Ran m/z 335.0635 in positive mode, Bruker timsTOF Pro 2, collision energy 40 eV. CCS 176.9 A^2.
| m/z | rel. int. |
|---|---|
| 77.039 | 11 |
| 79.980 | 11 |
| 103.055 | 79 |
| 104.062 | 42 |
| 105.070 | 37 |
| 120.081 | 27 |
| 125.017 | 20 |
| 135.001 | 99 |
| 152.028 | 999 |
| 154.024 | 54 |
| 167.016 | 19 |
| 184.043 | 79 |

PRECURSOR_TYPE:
[M+H]+
Identify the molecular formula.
C14H14N4O2S2
Proposed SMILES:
CC(Nc1ncnc2ccsc12)c1cccc(S(N)(=O)=O)c1
Compound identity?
3-[1-({thieno[3,2-d]pyrimidin-4-yl}amino)ethyl]benzene-1-sulfonamide
